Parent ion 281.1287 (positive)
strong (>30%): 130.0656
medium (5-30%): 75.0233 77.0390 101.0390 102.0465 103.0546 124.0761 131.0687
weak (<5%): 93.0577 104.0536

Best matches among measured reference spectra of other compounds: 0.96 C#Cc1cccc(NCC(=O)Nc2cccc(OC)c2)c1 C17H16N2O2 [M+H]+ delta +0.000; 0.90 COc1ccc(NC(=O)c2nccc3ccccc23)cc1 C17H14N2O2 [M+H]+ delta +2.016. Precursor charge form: [M+H]+. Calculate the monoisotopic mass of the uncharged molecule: 280.1212. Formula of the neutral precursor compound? C17H16N2O2. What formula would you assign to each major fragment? 130.0656 C9H8N+, 124.0761 C7H10NO+, 101.0390 C8H5+. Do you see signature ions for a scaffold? 77.0390 = phenyl. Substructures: amide, methoxy, aniline nitrogen, benzene ring, alkyne. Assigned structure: C#Cc1cccc(NCC(=O)Nc2ccc(OC)cc2)c1. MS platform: Bruker timsTOF Pro 2. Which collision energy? stepped 20/40/60 eV. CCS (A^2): 172.2.
